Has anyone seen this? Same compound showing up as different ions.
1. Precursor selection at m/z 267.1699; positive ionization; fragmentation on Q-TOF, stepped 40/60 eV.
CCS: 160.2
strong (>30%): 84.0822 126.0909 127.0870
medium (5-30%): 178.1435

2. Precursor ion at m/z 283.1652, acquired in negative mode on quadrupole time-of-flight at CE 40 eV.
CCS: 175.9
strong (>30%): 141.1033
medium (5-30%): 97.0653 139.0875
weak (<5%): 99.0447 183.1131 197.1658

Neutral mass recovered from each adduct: 284.1732 from 267.1699 as [M+H-H2O]+; 284.1725 from 283.1652 as [M-H]-.
formula	C14H24N2O4
fragments	from the [M-H]- precursor, 183.1131 C9H15N2O2-, 141.1033 C7H13N2O-, 139.0875 C7H11N2O-, 97.0653 C6H9O-
smiles	CC(=O)NC1CCCN(C(=O)CC(C)(C)CC(=O)O)C1
